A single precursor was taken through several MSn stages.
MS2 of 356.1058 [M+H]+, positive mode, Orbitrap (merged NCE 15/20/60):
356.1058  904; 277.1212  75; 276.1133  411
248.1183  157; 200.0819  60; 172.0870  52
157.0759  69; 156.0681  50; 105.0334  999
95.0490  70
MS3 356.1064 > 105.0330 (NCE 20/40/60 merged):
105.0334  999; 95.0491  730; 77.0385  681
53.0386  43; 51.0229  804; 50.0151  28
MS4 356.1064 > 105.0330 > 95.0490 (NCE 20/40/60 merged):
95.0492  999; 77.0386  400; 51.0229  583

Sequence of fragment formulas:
C18H18N3O3S+ -(C11H13N3O2S)-> C7H5O+
Formula: C18H17N3O3S
Smiles: Cn1ccnc1-c1cccc(NC(=O)c2ccc(S(C)(=O)=O)cc2)c1
